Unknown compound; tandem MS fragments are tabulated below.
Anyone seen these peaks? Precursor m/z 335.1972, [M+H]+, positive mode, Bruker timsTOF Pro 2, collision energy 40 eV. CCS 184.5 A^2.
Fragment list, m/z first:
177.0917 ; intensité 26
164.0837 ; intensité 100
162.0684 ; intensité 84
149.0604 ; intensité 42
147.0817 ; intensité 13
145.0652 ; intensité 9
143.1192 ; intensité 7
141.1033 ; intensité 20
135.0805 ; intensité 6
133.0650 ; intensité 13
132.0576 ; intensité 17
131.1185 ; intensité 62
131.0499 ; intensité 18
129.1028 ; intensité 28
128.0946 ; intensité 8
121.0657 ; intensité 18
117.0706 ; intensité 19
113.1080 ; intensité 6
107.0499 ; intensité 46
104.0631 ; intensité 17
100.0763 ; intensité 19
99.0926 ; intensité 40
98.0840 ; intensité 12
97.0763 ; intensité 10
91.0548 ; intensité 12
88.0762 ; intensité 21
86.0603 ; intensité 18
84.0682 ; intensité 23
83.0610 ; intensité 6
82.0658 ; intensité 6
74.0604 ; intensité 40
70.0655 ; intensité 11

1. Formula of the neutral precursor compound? C18H26N2O4
2. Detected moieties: amide, alcohol, methoxy, tertiary amine, benzene ring, piperazine
3. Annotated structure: CC=Cc1ccc(OCC(=O)N2CCN(CCO)CC2)c(OC)c1
